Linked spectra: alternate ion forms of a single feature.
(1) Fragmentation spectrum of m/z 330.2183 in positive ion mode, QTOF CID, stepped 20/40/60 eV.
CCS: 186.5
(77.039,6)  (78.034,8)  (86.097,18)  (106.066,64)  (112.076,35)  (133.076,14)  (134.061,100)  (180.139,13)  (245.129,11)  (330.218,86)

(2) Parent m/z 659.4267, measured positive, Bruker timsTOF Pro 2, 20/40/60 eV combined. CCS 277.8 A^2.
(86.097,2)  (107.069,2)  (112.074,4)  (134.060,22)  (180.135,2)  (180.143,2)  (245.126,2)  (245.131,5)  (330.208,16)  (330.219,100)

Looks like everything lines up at 329.2110 from 330.2183 as [M+H]+, 329.2097 from 659.4267 as [2M+H]+ neutral.
Formula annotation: C19H27N3O2
Annotate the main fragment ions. from the [2M+H]+ precursor, 330.219 C19H28N3O2+, 134.060 C8H8NO+, 112.074 C6H10NO+
SMILES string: CC(C(=O)NC1CCC(C(=O)N2CCCCC2)C1)c1cccnc1
Known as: N-[(1S,3R)-3-(piperidine-1-carbonyl)cyclopentyl]-2-(pyridin-3-yl)propanamide
